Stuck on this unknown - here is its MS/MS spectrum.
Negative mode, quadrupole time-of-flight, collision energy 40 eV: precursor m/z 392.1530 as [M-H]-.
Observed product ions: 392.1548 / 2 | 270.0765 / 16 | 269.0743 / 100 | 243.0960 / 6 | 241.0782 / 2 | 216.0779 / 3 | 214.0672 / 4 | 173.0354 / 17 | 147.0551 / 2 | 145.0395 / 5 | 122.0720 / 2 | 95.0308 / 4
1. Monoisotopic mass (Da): 393.1601
2. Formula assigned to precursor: C21H19FN5O2-
3. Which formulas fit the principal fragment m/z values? 269.0743 C15H10FN2O2-; 243.0960 C14H12FN2O-; 173.0354 C9H5N2O2-
4. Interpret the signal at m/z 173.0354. C9H5N2O2-
5. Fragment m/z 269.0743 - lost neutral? C6H9N3
6. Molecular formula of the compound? C21H20FN5O2
7. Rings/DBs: 14
8. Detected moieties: amide, urea, benzene ring, imidazole, aryl fluoride
9. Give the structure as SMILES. N(C(=O)c1cccc(F)c1)c1cccc(CNC(=O)N2CCn3cncc3C2)c1
